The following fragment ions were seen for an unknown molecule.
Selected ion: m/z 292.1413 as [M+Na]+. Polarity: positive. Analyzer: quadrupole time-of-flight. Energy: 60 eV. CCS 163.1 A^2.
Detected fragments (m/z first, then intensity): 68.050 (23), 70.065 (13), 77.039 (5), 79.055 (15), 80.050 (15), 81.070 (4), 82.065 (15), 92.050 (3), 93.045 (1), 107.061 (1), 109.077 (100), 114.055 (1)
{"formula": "C16H19N3O", "smiles": "Oc1ccccc1N1CCN(Cc2cccnc2)CC1", "name": "2-{4-[(pyridin-3-yl)methyl]piperazin-1-yl}phenol"}
